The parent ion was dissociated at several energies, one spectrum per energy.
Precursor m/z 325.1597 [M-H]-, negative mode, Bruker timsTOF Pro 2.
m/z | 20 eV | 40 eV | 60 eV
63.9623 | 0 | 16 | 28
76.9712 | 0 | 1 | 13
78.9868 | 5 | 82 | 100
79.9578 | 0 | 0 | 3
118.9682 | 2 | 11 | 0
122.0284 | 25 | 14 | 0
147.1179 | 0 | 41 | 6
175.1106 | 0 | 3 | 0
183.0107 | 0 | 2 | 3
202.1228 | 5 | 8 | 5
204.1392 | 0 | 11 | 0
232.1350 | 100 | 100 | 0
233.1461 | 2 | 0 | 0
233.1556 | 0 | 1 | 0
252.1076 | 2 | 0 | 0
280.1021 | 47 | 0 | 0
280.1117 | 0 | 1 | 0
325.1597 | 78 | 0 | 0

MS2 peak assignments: 280.1021 C14H18NO3S-; 204.1392 C13H18NO-; 147.1179 C11H15-; 122.0284 C3H8NO2S-; 118.9682 C2HNO3S-; 78.9868 CH3O2S-; 76.9712 CHO2S-; 63.9623 O2S-. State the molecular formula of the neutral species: C16H26N2O3S. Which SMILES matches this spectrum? CN(C)S(=O)(=O)CC(=O)NCCc1ccc(C(C)(C)C)cc1.
